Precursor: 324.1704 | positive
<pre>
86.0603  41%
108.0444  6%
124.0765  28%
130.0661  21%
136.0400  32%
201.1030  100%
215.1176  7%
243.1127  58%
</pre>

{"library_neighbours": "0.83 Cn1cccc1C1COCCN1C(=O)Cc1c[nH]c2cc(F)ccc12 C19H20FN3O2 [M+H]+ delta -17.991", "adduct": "[M+H]+", "neutral_mass": "323.1634", "formula": "C19H21N3O2", "fragments": "243.1127 C14H15N2O2+; 201.1030 C12H13N2O+; 130.0661 C9H8N+; 124.0765 C7H10NO+; 86.0603 C4H8NO+", "smiles": "Cn1cccc1C1COCCN1C(=O)Cc1c[nH]c2ccccc12", "instrument": "Bruker timsTOF Pro 2", "collision_energy": "20 eV", "ccs": "168.6"}
